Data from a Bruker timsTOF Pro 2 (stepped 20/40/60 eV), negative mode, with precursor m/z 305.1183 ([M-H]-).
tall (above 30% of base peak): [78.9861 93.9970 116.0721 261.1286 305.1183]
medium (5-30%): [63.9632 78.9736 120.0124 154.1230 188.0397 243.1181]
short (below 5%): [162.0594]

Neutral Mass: 306.1249
Formula: C12H22N2O5S
Fragments: 261.1286 C11H21N2O3S-, 116.0721 C5H10NO2-, 93.9970 CH4NO2S-, 78.9861 CH3O2S-, 78.9736 HNO2S-
Neutral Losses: CO2 (carbon dioxide) to 261.1286
Smiles: CC(C)N(CC(=O)O)C(=O)C1CCN(S(C)(=O)=O)CC1
